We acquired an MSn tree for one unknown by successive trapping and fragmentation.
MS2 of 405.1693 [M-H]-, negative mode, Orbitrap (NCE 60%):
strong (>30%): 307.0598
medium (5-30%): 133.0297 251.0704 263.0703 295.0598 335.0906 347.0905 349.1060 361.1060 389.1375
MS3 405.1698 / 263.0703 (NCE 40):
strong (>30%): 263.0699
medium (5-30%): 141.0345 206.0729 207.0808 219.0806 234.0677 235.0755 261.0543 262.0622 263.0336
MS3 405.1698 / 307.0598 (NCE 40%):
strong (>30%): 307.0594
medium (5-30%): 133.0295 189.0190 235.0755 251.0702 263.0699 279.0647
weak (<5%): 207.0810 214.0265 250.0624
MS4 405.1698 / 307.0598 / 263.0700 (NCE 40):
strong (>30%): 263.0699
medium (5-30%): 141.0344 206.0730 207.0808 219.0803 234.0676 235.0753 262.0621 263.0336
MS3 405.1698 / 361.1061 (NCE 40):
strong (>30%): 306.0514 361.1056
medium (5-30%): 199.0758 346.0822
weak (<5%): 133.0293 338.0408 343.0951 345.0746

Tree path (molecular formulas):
C25H25O5-, minus C8H14O2 gives C17H11O3-
C25H25O5-, minus C3H8 gives C22H17O5-
Q: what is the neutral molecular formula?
C25H26O5
Assign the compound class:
Phenylpropanoids and polyketides > Isoflavonoids > Isoflavans
Structure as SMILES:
CC(C)=CCc1c(O)c(CC=C(C)C)c2occ(-c3ccc(O)cc3)c(=O)c2c1O
Record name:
6,8-diprenylgenistein
